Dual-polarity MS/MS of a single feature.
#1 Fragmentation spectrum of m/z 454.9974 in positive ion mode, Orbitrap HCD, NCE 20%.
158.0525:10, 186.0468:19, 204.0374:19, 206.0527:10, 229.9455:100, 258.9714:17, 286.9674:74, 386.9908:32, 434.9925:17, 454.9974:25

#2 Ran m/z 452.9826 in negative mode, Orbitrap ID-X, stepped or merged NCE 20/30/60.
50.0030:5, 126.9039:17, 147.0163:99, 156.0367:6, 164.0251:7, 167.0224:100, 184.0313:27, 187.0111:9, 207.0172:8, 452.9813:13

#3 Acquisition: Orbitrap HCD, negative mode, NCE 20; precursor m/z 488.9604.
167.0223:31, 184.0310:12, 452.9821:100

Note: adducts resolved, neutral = 453.9901 from 454.9974 as [M+H]+; 453.9899 from 452.9826 as [M-H]-; 453.9910 from 488.9604 as [M+Cl]-.
What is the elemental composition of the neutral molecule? C14H11F4IN4O
Major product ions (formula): from the [M+Cl]- precursor, 452.9821 C14H10F4IN4O-
Candidate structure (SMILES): O=C(Cn1nc(C(F)F)cc1C(F)F)NN=Cc1cccc(I)c1
